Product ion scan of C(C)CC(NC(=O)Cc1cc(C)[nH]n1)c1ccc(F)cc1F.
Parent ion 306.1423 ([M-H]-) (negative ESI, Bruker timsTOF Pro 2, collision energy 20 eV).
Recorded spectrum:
95.062,"9" = C5H7N2-
120.056,"100" = C6H6N3-
165.072,"4"
189.083,"5"
190.067,"5" = C11H9FNO-
191.075,"25" = C11H10FNO-
286.137,"36" = C16H17FN3O-
306.143,"18" = C16H18F2N3O-
CCS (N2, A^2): 173.6
